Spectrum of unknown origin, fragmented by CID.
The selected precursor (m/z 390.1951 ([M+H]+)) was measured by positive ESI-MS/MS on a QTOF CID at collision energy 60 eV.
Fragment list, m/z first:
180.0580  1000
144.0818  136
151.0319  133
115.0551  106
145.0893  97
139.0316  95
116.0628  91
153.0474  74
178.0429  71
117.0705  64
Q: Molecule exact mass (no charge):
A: 389.1870
Q: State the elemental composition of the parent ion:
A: C21H29ClN3O2+
Q: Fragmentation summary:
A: 180.0580 C10H11ClN+; 151.0319 C9H8Cl+; 144.0818 C10H10N+
Q: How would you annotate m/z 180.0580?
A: C10H11ClN+
Q: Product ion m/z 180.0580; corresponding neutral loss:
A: C11H18N2O2
Q: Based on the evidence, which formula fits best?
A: C21H28ClN3O2
Q: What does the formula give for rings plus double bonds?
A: 9
Q: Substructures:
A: amide; tertiary amine; benzene ring; piperidine; pyrrolidine; aryl chloride
Q: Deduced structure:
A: O=C(CN1CCc2ccc(Cl)cc2C1)N1CCC(C(=O)N2CCCC2)CC1
